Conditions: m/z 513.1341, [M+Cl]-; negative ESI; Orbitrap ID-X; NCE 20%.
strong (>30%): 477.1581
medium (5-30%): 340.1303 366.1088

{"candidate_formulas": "C18H31N4O7PS (-0.9 ppm), C25H23FN4O5 (-1.1 ppm), C20H32ClF4O4P (-3.3 ppm); 166 CHNOPSFCl formulas within 5 ppm", "formula": "C25H23FN4O5", "fragments": "477.1581 C25H22FN4O5-, 366.1088 C19H16N3O5-, 340.1303 C18H18N3O4-", "smiles": "COc1ccc(CCn2c(=O)c3ncccc3n(CC(=O)Nc3ccc(F)cc3)c2=O)cc1OC"}
